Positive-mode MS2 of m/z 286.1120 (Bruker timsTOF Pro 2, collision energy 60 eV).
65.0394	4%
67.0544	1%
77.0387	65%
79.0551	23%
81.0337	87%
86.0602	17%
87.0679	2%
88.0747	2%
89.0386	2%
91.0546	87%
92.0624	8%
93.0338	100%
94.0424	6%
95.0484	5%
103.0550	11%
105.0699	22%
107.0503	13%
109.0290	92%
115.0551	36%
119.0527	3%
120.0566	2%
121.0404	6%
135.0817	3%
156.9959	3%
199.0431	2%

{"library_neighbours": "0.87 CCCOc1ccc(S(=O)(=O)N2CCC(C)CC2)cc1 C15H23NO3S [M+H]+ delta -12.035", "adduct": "[M+H]+", "neutral_mass": "285.1035", "formula": "C13H19NO4S", "smiles": "CCCOc1ccc(S(=O)(=O)N2CCOCC2)cc1"}
